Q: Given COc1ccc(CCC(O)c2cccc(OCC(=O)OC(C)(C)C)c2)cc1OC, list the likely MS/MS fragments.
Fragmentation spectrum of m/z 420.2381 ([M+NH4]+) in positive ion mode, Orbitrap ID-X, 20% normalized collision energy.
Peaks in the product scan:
strong (>30%): 151.075 177.091
medium (5-30%): 46.065 329.138
weak (<5%): 91.054 121.064 191.069 283.133
